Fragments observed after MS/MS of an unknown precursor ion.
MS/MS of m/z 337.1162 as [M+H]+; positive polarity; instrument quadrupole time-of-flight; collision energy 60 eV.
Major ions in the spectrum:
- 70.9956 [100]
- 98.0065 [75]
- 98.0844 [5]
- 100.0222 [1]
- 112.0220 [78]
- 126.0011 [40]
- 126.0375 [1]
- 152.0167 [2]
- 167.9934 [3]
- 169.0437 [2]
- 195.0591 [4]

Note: [M+H]+ assumed; M = 337.1162 - 1.0073 = 336.1089 Da.
82 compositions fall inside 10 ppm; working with C15H20N4OS2 (+3.2 ppm; RDBE 8).
Sub-formulas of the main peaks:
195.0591 C9H11N2OS+, loss of C6H10N2S
126.0011 C5H4NOS+, loss of C10H17N3S
112.0220 C5H6NS+, loss of C10H15N3OS
98.0844 C5H10N2+, loss of C10H11N2OS2
98.0065 C4H4NS+, loss of C11H17N3OS
Answer: C15H20N4OS2, Cc1nc(CN2CCCN(C(=O)c3cnc(C)s3)CC2)cs1
